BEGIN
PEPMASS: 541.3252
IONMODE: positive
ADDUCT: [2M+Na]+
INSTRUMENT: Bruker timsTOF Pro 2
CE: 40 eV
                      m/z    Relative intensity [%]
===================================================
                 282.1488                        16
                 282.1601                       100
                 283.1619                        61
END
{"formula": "C15H21N3O"}
